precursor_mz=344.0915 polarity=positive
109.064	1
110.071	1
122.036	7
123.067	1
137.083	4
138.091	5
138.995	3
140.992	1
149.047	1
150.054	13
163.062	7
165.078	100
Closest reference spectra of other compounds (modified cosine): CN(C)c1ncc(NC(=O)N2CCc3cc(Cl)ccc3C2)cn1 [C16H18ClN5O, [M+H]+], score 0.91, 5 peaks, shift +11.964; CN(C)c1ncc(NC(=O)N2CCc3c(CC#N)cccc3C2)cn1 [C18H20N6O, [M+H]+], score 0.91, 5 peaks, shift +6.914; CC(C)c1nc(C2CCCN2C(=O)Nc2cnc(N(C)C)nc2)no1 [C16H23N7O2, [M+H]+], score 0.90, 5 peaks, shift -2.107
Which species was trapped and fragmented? [M+H]+
What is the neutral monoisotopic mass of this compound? 343.0836
Provide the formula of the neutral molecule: C16H14ClN5O2
Fragmentation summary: 163.062 C7H7N4O+, 137.083 C6H9N4+, 122.036 C5H4N3O+
Total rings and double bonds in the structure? 12
Structure, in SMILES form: CN(C)c1ncc(NC(=O)c2cc(-c3cccc(Cl)c3)on2)cn1
Instrument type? Bruker timsTOF Pro 2
Which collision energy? 40 eV
Collision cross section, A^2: 188.2
